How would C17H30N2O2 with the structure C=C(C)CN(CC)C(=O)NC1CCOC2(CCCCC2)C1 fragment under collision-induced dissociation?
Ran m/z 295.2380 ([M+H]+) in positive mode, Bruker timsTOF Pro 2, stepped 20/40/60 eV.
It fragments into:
strong (>30%): 100.1126 126.0918 143.1184 199.1448 295.2388
medium (5-30%): 77.0396 79.0552 81.0708 93.0704 98.0606 107.0862 109.1016 135.1174 153.1280 169.1344
weak (<5%): 67.0553 91.0548 98.0970 181.1343
Collision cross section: 171.1
